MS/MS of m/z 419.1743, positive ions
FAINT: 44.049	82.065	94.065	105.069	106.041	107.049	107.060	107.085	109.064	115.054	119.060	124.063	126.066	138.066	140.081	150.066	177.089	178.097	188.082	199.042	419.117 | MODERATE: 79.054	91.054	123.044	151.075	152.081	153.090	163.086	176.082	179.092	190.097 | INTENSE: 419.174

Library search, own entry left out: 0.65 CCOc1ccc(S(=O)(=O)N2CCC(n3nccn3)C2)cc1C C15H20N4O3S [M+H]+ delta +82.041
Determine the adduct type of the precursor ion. [M+H]+
Based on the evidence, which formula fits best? C20H26N4O4S
What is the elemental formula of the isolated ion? C20H27N4O4S+
Any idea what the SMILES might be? CCOc1ccc(S(=O)(=O)N2CC3CN(c4nccc(OC)n4)CC3C2)cc1C
MS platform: Orbitrap ID-X
Collision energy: NCE 20/45/60 merged
